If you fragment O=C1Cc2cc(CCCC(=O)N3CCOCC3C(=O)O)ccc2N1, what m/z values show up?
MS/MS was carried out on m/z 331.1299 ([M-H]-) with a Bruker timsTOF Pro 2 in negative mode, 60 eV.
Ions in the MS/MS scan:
[(130.051,0.170)|(145.053,1.000)|(146.061,0.829)|(158.062,0.433)|(170.061,0.155)|(172.077,0.219)|(198.056,0.065)|(200.072,0.097)]
Collision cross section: 177.7
